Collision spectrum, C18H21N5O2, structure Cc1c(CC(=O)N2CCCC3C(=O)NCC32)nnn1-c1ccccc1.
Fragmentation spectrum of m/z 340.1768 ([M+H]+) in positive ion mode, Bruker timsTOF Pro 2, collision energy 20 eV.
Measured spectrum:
# m/z  Relative (%)  ion
124.077  7  C7H10NO+
139.087  11  C7H11N2O+
141.103  9  C7H13N2O+
144.081  61
146.097  8
167.082  22  C8H11N2O2+
172.076  4
174.092  5
200.083  6  C11H10N3O+
312.171  7
340.177  100  C18H22N5O2+
CCS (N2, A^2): 186.1
